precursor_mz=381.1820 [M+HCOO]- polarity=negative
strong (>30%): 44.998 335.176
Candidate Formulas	C21H24N2O2 (+0.1 ppm), C13H26ClFN6O (-0.8 ppm), C16H25ClN6 (+2.6 ppm), C15H30Cl2N4 (-2.8 ppm), C16H24F4N2O (+3.9 ppm); 16 CHNOPSFCl formulas within 5 ppm
Formula	C21H24N2O2
Neutral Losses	CH2O2 (formic acid from the adduct) to 335.176
Groups	amide, lactam, benzene ring
Smiles	O=C1CCCCN1c1cc(NC(=O)Cc2cccc(C)c2)ccc1C
Name	N-[4-methyl-3-(2-oxopiperidin-1-yl)phenyl]-2-(3-methylphenyl)acetamide
Instrument	Orbitrap ID-X
Collision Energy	NCE 15
